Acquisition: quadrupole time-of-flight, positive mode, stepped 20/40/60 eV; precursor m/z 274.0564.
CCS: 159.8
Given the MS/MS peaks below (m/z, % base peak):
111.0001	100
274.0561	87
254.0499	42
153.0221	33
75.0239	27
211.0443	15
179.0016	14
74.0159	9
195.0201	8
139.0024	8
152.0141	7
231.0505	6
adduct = [M+H]+
formula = C11H10ClF2N3O
smiles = CC(F)(F)CNc1nnc(-c2cccc(Cl)c2)o1
